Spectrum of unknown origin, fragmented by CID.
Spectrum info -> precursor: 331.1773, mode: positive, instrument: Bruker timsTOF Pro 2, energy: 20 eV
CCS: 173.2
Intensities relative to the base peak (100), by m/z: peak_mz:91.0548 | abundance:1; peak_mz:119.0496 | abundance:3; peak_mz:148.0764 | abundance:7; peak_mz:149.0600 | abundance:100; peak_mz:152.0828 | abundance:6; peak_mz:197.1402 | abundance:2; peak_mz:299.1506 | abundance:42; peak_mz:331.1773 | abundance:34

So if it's [M+H]+, the molecule itself is 331.1773 - 1.0073 = 330.1700 Da.
39 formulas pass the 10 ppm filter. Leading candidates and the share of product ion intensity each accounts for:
C10H22N10OS +0.4 ppm, 100%
C14H23FN4O4 -0.9 ppm, 100%
C15H27N2O4P -2.5 ppm, 100%
C17H22N4O3 +2.5 ppm, 100%
Coverage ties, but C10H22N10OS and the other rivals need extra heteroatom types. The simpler C17H22N4O3 is right (+2.5 ppm; RDBE 9).
Candidate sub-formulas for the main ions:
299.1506 C16H19N4O2+, loss of methanol (CH4O)
152.0828 C7H10N3O+, loss of C10H13NO2
149.0600 C9H9O2+, loss of C8H14N4O
148.0764 C9H10NO+, loss of C8H13N3O2
For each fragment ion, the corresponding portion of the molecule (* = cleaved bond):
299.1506 *Cc1ccccc1C(=O)N(C)CC1OCCC1c1ncn[nH]1
152.0828 *CC1OCCC1c1ncn[nH]1
149.0600 *C(=O)c1ccccc1COC
Pretty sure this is c1cccc(COC)c1C(=O)N(C)CC1OCCC1c1ncn[nH]1 - formula checks out as C17H22N4O3.
